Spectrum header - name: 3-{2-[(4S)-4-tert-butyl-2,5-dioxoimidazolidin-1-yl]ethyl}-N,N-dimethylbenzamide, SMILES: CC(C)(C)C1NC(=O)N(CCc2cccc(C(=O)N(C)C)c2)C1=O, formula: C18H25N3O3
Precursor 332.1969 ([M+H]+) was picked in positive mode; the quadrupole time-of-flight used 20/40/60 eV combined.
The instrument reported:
77.0387 Th / 5; 84.0807 Th / 6; 103.0544 Th / 12; 105.0701 Th / 12; 131.0497 Th / 7; 133.0653 Th / 5; 287.1395 Th / 100; 332.1974 Th / 50
